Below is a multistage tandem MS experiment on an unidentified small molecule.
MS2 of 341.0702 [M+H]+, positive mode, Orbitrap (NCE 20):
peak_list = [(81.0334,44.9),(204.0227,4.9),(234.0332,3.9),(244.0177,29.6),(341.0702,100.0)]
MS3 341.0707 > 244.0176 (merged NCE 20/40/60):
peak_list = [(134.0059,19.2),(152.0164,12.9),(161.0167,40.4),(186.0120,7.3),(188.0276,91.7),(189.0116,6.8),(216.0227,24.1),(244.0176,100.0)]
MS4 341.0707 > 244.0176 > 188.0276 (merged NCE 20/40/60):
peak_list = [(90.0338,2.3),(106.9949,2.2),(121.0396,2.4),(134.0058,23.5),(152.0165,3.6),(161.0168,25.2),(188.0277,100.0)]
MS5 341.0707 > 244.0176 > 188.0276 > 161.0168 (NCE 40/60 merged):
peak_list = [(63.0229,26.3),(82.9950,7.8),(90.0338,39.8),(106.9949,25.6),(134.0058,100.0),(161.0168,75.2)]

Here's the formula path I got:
C16H13N4O3S+ -(C5H7NO)-> C11H6N3O2S+ -(C2O2)-> C9H6N3S+ -(CHN)-> C8H5N2S+
formula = C16H12N4O3S
smiles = O=C(Cn1cnc2c(sc3ncccc32)c1=O)NCc1ccco1
